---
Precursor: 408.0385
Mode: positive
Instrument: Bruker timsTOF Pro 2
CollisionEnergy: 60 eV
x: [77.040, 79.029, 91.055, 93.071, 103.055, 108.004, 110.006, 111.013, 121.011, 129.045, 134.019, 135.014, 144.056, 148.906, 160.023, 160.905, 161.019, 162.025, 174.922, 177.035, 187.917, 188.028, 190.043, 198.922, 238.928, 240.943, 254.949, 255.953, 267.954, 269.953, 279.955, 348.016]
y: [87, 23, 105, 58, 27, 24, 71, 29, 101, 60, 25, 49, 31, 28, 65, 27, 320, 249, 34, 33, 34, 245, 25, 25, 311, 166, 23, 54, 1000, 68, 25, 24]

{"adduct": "[M+H]+", "formula": "C17H18BrN3O2S", "smiles": "COC(=O)C1CC12CCN(c1ccc(-c3ccc(Br)s3)nn1)CC2"}
